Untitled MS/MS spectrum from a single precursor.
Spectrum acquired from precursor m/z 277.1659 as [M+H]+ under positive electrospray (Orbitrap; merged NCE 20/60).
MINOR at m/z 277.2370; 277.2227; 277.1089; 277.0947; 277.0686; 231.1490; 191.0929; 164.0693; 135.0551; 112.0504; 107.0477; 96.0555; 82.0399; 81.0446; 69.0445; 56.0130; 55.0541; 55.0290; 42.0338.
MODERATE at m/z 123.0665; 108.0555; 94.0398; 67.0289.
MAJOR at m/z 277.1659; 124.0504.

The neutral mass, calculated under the [M+H]+ assumption, is 277.1659 - 1.0073 = 276.1586 Da.
Candidate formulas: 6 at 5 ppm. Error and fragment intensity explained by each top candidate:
C14H20N4O2 0.0 ppm, 100%
C9H21ClN8 +3.1 ppm, 63%
C11H21FN4O3 -4.1 ppm, 14%
Final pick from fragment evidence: C14H20N4O2, at 0.0 ppm, RDBE 7.
Fragment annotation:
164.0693 C7H8N4O+, loss of C7H13O
123.0665 C5H7N4+, loss of C9H14O2
67.0289 C3H3N2+, loss of C11H18N2O2
Compound: CCC1CC(Cc2nc(-c3cncn3C)no2)CCO1; Formula: C14H20N4O2
